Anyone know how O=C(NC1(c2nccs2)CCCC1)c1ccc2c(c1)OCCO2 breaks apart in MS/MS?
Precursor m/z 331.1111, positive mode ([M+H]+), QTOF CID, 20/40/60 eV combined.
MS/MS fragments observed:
152.0541:100 163.0403:87 135.0449:17 107.0137:16 331.1128:13 86.0074:9 180.0666:8 137.0606:4 124.0225:2
